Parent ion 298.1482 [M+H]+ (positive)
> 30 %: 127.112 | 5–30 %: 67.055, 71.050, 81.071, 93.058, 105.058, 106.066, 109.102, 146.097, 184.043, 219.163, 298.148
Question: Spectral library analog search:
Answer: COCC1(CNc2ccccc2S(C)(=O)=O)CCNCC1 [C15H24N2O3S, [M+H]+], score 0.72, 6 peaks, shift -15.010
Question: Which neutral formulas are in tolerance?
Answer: C12H24FNO4S (-0.3 ppm), C11H22F2N3O2P (-2.8 ppm), C15H23NO3S (+3.6 ppm); 20 CHNOPSFCl formulas within 10 ppm
Question: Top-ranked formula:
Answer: C15H23NO3S
Question: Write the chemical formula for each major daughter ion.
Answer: 184.043 C8H10NO2S+; 127.112 C8H15O+; 105.058 C7H7N+
Question: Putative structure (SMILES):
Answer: C1(CCCNc2ccc(S(C)(=O)=O)cc2)CCCCO1
Question: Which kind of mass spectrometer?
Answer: Bruker timsTOF Pro 2
Question: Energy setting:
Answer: stepped 20/40/60 eV
Question: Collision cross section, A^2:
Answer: 176.0
